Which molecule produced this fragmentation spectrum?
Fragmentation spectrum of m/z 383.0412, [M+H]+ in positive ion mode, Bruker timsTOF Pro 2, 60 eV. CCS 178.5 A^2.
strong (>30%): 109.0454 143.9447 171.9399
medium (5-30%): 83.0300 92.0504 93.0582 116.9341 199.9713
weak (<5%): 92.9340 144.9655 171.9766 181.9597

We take [M+H]+, so the intact neutral weighs 383.0412 - 1.0073 = 382.0339 Da.
The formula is C16H16BrFN2O3 (+2.9 ppm, RDBE 9).
Given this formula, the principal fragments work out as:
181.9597 C7H5BrN+, loss of C9H12FNO3
143.9447 C4H3BrN+, loss of C12H14FNO3
109.0454 C7H6F+, loss of C9H11BrN2O3; fluorobenzyl
Structure: CCn1cc(Br)cc1C(=O)N(CC(=O)O)Cc1ccc(F)cc1 (C16H16BrFN2O3).
